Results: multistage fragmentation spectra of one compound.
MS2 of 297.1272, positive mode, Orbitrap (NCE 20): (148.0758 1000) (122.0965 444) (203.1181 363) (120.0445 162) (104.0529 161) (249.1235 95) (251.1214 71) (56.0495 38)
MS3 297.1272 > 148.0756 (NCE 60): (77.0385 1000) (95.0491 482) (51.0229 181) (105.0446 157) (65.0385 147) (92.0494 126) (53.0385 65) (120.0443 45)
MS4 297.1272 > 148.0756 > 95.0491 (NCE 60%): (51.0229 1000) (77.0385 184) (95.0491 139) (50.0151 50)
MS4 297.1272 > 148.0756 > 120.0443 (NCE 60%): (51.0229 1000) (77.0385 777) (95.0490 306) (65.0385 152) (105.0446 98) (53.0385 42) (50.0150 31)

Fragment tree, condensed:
C14H21N2O3S+ -(C5H11NO2S)-> C9H10NO+ -(C3H3N)-> C6H7O+
C14H21N2O3S+ -(C5H11NO2S)-> C9H10NO+ -(C2H4)-> C7H6NO+
1. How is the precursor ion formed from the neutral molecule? [M+H]+
2. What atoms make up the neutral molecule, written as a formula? C14H20N2O3S
3. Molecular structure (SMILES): CCN(C(=O)NC(CCSC)C(=O)O)c1ccccc1
